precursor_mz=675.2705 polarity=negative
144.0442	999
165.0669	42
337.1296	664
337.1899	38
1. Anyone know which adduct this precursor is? [2M-H]-
2. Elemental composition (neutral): C18H18N4O3
3. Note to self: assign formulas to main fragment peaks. 337.1296 C18H17N4O3-, 165.0669 C8H9N2O2-, 144.0442 C9H6NO-
4. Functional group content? amide; benzene ring; pyridine; pyrazole
5. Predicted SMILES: O=C(Nc1cnn(CC2CCCO2)c1)c1cc(O)nc2ccccc12
6. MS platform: Bruker timsTOF Pro 2
7. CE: 60 eV
